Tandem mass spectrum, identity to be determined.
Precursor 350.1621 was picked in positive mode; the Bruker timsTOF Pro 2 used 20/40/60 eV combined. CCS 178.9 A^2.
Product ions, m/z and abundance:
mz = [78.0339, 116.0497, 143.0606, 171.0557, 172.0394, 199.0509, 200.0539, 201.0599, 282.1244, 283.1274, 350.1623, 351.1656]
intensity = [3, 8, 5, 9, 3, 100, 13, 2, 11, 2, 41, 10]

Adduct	[M+H]+
Formula	C19H19N5O2
Smiles	O(c1cccnc1)c1ncccc1C(=O)N1CCCC(n2cccn2)C1
Name	3-[3-(1H-pyrazol-1-yl)piperidine-1-carbonyl]-2-(pyridin-3-yloxy)pyridine
